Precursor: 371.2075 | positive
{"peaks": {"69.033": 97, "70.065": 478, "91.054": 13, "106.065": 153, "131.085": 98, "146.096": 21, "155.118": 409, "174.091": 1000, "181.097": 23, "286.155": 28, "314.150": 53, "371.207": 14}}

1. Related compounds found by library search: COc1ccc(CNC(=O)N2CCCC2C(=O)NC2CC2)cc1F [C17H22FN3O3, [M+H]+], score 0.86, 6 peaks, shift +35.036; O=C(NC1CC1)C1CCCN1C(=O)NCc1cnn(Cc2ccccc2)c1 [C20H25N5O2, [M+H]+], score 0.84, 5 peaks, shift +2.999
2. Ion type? [M+H]+
3. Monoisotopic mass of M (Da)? 370.2005
4. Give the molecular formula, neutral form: C20H26N4O3
5. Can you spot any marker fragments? 70.065 = pyrrolinium (proline/pyrrolidine immonium)
6. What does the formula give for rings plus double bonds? 10
7. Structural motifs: amide; lactam; urea; benzene ring; pyrrolidine
8. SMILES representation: O=C(NC1CC1)C1CCCN1C(=O)NCc1ccc(N2CCCC2=O)cc1
9. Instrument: Orbitrap ID-X
10. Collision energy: NCE 15/20/60 merged
